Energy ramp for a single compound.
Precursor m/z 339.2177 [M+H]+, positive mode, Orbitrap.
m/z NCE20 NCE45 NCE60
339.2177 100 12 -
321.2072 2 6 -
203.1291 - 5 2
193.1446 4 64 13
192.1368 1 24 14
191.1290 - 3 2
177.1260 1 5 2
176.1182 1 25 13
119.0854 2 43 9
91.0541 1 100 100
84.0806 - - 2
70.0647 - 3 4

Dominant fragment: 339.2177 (C20H27N4O+) at low energy, 91.0541 (C7H7+) at high energy.
Question: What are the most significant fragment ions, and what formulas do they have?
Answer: 193.1446 C10H17N4+, 192.1368 C10H16N4+, 176.1182 C10H14N3+, 119.0854 C9H11+, 91.0541 C7H7+
Question: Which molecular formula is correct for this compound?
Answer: C20H26N4O
Question: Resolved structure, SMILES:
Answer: CCC(C(=O)NCc1cc(C)nc(N2CCCC2)n1)c1ccccc1
